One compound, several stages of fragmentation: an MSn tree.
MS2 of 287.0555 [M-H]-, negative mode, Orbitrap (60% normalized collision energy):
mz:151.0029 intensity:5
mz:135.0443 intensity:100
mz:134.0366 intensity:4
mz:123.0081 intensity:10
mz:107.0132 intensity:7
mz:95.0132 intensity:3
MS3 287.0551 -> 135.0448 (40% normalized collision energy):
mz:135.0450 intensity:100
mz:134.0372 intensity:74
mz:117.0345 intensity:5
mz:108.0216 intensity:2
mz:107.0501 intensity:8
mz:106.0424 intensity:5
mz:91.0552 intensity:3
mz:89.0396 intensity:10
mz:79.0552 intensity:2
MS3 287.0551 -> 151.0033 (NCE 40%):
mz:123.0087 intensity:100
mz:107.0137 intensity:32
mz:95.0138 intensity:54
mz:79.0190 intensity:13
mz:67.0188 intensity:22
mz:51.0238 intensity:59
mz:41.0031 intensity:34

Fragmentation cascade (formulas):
C15H11O6- -(C7H4O4)-> C8H7O2-
C15H11O6- -(C8H8O2)-> C7H3O4-
{"formula": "C15H12O6", "np_class": "Shikimates and Phenylpropanoids > Flavonoids > Chalcones", "smiles": "O=C(C=Cc1ccc(O)c(O)c1)c1ccc(O)c(O)c1O", "name": "Okanin", "reported_from": "Cacia confusa, Acacia confusa, Bidens pilosa, Bidens frondosa and others"}
